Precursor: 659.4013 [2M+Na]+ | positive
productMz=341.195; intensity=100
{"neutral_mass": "318.2056", "formula": "C17H26N4O2", "precursor_ion": "C34H52N8NaO4+", "fragments": "341.195 C17H26N4NaO2+", "instrument": "Bruker timsTOF Pro 2", "collision_energy": "40 eV", "ccs": "267.7"}
